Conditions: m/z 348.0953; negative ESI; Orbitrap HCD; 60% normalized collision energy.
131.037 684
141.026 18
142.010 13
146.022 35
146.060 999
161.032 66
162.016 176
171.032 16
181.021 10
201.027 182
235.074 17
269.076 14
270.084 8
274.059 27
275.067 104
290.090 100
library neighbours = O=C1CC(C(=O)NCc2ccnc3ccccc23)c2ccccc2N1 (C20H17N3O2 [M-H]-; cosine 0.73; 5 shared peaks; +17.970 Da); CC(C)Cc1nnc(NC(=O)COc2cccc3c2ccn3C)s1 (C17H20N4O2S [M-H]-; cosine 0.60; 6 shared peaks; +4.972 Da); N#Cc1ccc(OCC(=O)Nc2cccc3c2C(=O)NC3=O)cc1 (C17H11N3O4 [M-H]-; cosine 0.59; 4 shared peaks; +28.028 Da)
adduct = [M-H]-
neutral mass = 349.1038
formula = C17H14F3N3O2
precursor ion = C17H13F3N3O2-
fragments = 290.090 C15H11F3N3-, 161.032 C6H4F3N2-, 146.060 C9H8NO-, 146.022 C6H3F3N-, 131.037 C8H5NO-
groups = amide; benzene ring; pyridine; indole; trifluoromethyl
name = EiM08-38345
smiles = Cn1ccc2c(OCC(=O)Nc3ccc(C(F)(F)F)nc3)cccc21
